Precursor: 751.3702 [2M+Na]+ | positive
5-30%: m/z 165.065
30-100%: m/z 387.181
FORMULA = C18H25FN4O3
INSTRUMENT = Bruker timsTOF Pro 2
COLLISION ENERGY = stepped 20/40/60 eV
CCS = 260.6
